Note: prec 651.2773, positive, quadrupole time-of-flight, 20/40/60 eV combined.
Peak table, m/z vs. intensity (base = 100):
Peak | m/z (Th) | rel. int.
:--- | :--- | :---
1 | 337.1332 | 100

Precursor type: [2M+Na]+
What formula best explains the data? C15H20F2N2O3
